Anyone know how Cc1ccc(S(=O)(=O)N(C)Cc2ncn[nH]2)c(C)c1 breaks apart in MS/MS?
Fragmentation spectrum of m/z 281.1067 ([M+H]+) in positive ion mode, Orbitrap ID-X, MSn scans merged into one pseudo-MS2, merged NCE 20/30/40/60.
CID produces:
over 30%: m/z 105.070 [C8H9+] / 123.080 / 175.029 [C4H7N4O2S+] / 281.107 [C12H17N4O2S+] / 100.050 / 79.054 / 169.032 [C8H9O2S+]
5 to 30%: m/z 95.049 / 55.029 / 108.057 / 111.066 [C4H7N4+] / 103.054 [C8H7+]
